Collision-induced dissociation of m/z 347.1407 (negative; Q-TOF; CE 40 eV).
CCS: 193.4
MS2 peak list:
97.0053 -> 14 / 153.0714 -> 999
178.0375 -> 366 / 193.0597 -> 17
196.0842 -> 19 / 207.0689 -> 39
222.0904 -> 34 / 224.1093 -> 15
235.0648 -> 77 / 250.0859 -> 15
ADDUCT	[M-H]-
FORMULA	C21H20N2O3
SMILES	CN(CC(=O)NCc1ccco1)C(=O)c1ccc(-c2ccccc2)cc1
